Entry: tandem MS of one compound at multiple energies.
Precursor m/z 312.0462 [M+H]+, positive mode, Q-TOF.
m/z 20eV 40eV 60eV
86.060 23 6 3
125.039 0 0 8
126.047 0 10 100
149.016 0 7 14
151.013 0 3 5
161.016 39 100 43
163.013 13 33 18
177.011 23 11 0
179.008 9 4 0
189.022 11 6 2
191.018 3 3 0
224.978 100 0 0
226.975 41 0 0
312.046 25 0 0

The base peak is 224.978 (C10H6ClO2S+) when the collision energy is low and 126.047 (C10H6+) when it is high.
Formula: C14H14ClNO3S
Smiles: O=S(=O)(c1ccc(Cl)c2ccccc12)N1CCOCC1
